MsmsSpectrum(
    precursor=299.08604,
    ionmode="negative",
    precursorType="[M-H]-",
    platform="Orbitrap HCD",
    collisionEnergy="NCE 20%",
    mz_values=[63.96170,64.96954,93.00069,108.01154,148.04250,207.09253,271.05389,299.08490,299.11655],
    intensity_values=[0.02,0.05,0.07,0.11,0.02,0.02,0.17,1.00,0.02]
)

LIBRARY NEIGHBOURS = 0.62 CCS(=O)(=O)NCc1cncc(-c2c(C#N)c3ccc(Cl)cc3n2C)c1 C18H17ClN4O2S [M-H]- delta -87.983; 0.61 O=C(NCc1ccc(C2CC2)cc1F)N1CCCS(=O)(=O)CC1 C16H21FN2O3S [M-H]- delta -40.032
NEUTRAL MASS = 300.0944
CANDIDATE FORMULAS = C9H16N8S2 (-2.1 ppm), C12H19ClF2O4 (-2.3 ppm), C13H17FN2O3S (-3.6 ppm); 23 CHNOPSFCl formulas within 5 ppm
FORMULA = C13H17FN2O3S
FRAGMENTS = 271.05389 C11H12FN2O3S-, 108.01154 C2H6NO2S-, 93.00069 C2H5O2S-, 64.96954 HO2S-
GROUPS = amide, sulfonamide, benzene ring, pyrrolidine, aryl fluoride
SMILES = CCS(=O)(=O)NC1CCN(C(=O)c2ccc(F)cc2)C1
NAME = N-[1-(4-FLUOROBENZOYL)PYRROLIDIN-3-YL]ETHANE-1-SULFONAMIDE
